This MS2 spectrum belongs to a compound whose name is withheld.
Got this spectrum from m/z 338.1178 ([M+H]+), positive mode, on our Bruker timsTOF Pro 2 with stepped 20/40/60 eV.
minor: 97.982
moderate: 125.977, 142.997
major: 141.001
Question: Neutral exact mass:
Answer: 337.1096
Question: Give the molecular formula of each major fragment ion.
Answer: 141.001 C6H5O2S+
Question: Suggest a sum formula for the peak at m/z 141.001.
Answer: C6H5O2S+
Question: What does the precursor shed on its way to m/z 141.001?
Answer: C9H15N3O2
Question: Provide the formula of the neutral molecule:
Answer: C15H19N3O4S
Question: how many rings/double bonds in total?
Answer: 8
Question: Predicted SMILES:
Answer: COc1ccsc1C(=O)N1CCOCC1c1nnc(C(C)C)o1
